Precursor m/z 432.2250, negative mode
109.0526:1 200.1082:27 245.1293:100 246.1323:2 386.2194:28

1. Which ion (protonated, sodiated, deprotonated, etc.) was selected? [M+HCOO]-
2. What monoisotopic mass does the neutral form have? 387.2270
3. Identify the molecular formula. C20H29N5O3
4. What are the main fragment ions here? 386.2194 C20H28N5O3-, 245.1293 C14H17N2O2-, 200.1082 C13H14NO-
5. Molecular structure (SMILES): C1(CO)CCN(Cc2ccccc2)CC1NC(=O)Nc1ccn(CCOC)n1
6. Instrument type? Bruker timsTOF Pro 2
7. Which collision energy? 20 eV
8. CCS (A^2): 220.3
